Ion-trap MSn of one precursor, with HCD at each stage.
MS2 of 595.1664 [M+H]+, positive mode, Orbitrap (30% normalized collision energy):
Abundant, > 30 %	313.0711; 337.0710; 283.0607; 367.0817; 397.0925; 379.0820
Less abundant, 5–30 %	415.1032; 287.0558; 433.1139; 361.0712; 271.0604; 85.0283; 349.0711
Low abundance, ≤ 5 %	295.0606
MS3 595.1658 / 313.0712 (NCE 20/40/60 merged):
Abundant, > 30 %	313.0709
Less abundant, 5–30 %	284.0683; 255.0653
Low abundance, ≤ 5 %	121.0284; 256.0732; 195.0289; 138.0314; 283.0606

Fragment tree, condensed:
C27H31O15+, minus C10H18O9 gives C17H13O6+
1. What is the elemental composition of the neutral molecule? C27H30O15
2. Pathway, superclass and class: Shikimates and Phenylpropanoids / Flavonoids / Flavones
3. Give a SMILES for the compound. O=c1cc(-c2ccc(O)cc2)oc2c(C3OC(CO)C(O)C(O)C3OC3OC(CO)C(O)C(O)C3O)c(O)cc(O)c12
